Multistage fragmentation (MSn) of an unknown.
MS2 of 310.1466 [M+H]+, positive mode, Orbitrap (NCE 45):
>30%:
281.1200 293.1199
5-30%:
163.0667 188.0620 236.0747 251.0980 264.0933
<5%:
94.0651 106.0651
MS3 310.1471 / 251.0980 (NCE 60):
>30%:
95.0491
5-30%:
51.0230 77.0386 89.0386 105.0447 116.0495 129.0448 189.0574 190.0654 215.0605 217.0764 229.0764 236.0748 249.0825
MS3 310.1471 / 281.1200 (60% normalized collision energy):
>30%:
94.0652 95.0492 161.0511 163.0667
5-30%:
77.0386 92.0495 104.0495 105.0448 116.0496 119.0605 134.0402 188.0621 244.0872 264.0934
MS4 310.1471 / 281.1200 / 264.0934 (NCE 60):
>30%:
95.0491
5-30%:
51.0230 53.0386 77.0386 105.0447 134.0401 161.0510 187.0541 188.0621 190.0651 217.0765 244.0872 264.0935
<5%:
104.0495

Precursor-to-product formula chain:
C17H17FN5+, minus CH5N3 gives C16H12FN2+
C17H17FN5+, minus CH3N gives C16H14FN4+, minus H3N gives C16H11FN3+
1. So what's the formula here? C17H16FN5
2. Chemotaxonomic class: Benzene and substituted derivatives / Phenylmethylamines
3. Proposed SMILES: NCc1ccc(Nc2ncc(F)c(Nc3ccccc3)n2)cc1
